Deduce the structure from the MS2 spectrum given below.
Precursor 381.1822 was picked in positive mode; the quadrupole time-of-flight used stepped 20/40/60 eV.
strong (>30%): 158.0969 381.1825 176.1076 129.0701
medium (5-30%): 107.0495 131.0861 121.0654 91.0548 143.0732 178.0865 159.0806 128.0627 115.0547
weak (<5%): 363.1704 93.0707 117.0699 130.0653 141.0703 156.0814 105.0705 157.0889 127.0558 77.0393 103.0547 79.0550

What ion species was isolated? [M+H]+. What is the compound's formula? C22H24N2O4. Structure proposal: CNC(=O)COc1cccc(CC(=O)N2CCC3(C2)OCc2ccccc23)c1. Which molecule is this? N-methyl-2-[3-(2-oxo-2-{3H-spiro[2-benzofuran-1,3'-pyrrolidin]-1'-yl}ethyl)phenoxy]acetamide.
